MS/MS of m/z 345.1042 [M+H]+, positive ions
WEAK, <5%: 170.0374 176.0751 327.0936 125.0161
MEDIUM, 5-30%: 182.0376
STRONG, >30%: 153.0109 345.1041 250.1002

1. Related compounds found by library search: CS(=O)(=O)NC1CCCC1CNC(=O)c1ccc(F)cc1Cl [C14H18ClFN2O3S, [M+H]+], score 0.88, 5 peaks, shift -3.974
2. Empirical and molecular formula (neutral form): C15H21ClN2O3S
3. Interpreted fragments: 327.0936 C15H20ClN2O2S+, 250.1002 C14H17ClNO+, 182.0376 C9H9ClNO+, 176.0751 C7H14NO2S+, 170.0374 C8H9ClNO+, 153.0109 C8H6ClO+
4. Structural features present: amide; sulfonamide; benzene ring; aryl chloride
5. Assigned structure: Cc1cc(Cl)cc(C(=O)NCC2CCCC2NS(C)(=O)=O)c1
6. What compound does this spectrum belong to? 3-chloro-N-[(2-methanesulfonamidocyclopentyl)methyl]-5-methylbenzamide
7. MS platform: Bruker timsTOF Pro 2
8. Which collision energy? 20 eV
9. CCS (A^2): 180.1
